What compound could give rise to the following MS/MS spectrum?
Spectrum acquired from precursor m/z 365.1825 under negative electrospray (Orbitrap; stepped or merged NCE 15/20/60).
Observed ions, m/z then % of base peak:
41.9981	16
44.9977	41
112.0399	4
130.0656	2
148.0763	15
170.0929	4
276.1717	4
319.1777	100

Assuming [M+HCOO]-, subtracting the adduct gives 365.1825 - 44.9982 = 320.1843 Da for the neutral.
Mass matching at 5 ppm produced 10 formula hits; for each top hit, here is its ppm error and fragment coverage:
C14H26F2N4S -1.0 ppm, 97%
C10H25N8O2P +1.5 ppm, 99%
C16H24N4O3 -1.7 ppm, 100%
C9H24N10OS -3.8 ppm, 99%
Chosen: C16H24N4O3. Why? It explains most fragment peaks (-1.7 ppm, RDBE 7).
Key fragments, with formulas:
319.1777 C16H23N4O3-, loss of formic acid from the adduct (CH2O2)
276.1717 C15H22N3O2-, loss of C2H3NO3
148.0763 C9H10NO-, loss of C8H15N3O4
112.0399 C5H6NO2-, loss of C12H19N3O3
41.9981 CNO-, loss of C16H25N3O4; cyanate
Fragment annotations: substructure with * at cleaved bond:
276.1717 *C(C)(NCC(=O)NC(C)C(=O)N(C)C)c1ccccc1
148.0763 *C(C)(C(N)=O)c1ccccc1
112.0399 *CC(=O)NC(C)C(*)=O
The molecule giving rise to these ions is CC(NC(=O)CNC(C)(C(N)=O)c1ccccc1)C(=O)N(C)C (C16H24N4O3).
